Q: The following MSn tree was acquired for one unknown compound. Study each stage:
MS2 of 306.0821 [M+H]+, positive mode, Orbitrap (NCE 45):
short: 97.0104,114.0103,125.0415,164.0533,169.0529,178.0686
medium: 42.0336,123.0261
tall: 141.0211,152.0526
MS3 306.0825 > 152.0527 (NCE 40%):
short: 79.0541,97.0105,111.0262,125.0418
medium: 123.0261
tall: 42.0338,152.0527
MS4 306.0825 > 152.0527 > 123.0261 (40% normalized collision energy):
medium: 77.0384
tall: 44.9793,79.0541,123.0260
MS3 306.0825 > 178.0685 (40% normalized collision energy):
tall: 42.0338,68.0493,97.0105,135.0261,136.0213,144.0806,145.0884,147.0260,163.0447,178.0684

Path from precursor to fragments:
C15H17ClN3S+ -(C7H7ClN2)-> C8H10NS+ -(CH3N)-> C7H7S+
C15H17ClN3S+ -(C5H5ClN2)-> C10H12NS+
FORMULA	C15H16ClN3S
SMILES	Clc1cnccc1N1CC(N2CCc3sccc3C2)C1
